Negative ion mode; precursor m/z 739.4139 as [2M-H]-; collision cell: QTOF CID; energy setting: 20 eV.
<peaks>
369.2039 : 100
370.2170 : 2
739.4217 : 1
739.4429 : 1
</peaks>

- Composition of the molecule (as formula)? C19H26N6O2
- Annotate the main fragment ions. 369.2039 C19H25N6O2-
